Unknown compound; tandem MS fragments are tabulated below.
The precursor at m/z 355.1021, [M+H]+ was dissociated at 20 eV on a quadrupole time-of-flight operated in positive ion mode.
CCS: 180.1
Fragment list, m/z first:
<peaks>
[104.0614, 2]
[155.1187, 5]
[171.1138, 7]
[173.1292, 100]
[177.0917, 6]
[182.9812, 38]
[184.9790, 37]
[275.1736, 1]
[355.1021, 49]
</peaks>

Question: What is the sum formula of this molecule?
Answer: C16H23BrN2O2
Question: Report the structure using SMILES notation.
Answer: CC(c1ccc(Br)cc1)N1CCN(CCCC(=O)O)CC1
